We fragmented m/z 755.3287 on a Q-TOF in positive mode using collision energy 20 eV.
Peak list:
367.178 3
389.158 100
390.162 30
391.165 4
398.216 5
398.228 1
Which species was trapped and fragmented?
[2M+Na]+
Neutral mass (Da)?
366.1692
Best-fit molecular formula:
C20H22N4O3
